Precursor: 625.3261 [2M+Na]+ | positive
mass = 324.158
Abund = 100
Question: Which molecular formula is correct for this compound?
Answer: C18H23NO3
Question: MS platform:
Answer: Bruker timsTOF Pro 2
Question: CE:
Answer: 20 eV
Question: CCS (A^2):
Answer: 253.2
